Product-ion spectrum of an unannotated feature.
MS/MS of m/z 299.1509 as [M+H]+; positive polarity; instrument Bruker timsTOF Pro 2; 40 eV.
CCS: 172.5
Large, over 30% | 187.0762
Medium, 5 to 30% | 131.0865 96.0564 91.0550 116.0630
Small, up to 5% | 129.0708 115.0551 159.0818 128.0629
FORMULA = C16H18N4O2
RDBE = 10
SMILES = Cc1ccc(C)c2c(C)c(C(=O)NCc3cnn(C)n3)oc12
